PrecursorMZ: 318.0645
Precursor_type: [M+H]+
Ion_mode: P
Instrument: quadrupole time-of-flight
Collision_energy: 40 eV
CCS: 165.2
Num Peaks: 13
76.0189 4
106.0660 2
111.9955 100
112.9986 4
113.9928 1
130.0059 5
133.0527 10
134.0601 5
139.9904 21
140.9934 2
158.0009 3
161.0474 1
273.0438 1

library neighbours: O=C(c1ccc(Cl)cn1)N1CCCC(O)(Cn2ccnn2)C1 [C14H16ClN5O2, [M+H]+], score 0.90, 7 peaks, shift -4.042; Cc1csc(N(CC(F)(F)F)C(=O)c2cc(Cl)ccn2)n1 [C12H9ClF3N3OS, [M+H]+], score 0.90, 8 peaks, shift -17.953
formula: C15H12ClN3O3
fragments: 139.9904 C6H3ClNO+; 134.0601 C8H8NO+; 111.9955 C5H3ClN+
smiles: NC(=O)C1CN(C(=O)c2cc(Cl)ccn2)c2ccccc2O1
name: 4-(4-chloropyridine-2-carbonyl)-3,4-dihydro-2H-1,4-benzoxazine-2-carboxamide
